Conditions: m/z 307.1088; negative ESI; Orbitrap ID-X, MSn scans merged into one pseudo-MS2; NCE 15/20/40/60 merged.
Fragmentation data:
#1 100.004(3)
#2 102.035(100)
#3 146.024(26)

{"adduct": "[M-H]-", "formula": "C18H16N2O3", "smiles": "N#Cc1cccc(C(=O)OCC(=O)NCCc2ccccc2)c1"}
